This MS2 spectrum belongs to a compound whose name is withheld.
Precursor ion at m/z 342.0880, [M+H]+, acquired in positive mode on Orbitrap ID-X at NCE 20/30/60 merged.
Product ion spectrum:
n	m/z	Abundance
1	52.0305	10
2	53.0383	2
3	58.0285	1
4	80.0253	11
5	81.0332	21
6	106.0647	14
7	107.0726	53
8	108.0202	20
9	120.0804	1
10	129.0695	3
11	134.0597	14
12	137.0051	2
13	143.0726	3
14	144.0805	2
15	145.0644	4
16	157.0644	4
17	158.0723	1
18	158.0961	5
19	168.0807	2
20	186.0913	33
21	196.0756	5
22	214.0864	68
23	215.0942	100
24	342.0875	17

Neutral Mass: 341.0819
Precursor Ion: C19H17ClNO3+
Formula: C19H16ClNO3
Groups: amide; benzene ring; furan; aryl chloride
Smiles: CN(C(=O)c1ccc(COc2ccccc2Cl)o1)c1ccccc1
